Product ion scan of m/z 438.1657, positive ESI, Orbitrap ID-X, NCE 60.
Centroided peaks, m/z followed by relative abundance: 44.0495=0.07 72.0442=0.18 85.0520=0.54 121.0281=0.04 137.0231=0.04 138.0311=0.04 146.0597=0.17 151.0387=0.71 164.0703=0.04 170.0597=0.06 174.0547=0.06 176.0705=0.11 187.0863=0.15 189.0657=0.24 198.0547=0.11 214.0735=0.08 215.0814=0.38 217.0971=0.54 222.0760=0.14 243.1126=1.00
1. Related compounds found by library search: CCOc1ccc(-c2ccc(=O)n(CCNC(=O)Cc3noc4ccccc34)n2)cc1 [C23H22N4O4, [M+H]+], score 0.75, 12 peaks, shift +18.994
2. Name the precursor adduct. [M+H]+
3. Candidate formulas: C23H23N3O6 (-0.6 ppm), C19H27F3NO5P (+1.2 ppm), C20H24FN3O7 (-3.2 ppm), C16H34ClFNO5PS (+3.7 ppm), C13H24ClF4N7O3 (+4.3 ppm); 96 CHNOPSFCl formulas within 5 ppm
4. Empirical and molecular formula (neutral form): C23H23N3O6
5. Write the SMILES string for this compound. c1cc(OCC(=O)NCCn2nc(-c3ccc(OCC)cc3)ccc2=O)cc2c1OCO2
